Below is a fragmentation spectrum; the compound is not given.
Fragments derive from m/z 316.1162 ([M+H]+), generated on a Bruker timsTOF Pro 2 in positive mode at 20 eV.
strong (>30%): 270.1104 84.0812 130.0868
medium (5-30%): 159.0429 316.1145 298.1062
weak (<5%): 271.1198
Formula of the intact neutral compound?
C15H16F3NO3
Common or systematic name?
1-{2-[3-(trifluoromethyl)phenyl]acetamido}cyclopentane-1-carboxylic acid
Structure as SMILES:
O=C(Cc1cccc(C(F)(F)F)c1)NC1(C(=O)O)CCCC1
